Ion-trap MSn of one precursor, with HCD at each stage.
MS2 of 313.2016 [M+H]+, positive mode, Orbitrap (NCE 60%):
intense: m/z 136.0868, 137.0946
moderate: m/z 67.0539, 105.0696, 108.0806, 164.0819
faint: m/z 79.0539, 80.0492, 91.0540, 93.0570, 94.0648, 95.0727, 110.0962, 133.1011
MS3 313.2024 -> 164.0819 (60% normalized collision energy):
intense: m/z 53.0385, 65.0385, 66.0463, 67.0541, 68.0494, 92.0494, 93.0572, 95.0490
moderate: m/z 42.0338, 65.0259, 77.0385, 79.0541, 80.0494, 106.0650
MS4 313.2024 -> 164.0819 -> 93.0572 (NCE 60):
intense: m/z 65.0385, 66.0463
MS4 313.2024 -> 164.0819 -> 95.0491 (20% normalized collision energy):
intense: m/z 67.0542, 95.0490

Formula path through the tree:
C18H25N4O+ -(C10H15N)-> C8H10N3O+ -(C2H3N2O)-> C6H7N+
C18H25N4O+ -(C10H15N)-> C8H10N3O+ -(C2H3N3)-> C6H7O+
{"formula": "C18H24N4O", "smiles": "CCc1ccc(CCNC(=O)C2CCCc3nnn(C)c32)cc1"}
